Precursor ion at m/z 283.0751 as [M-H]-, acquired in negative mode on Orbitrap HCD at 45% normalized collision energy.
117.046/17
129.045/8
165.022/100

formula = C15H13ClN4
class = Diazanaphthalenes / Benzodiazines
smiles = Cc1ccc(Nc2nc(N)c3ccccc3n2)cc1Cl
name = RPW-24
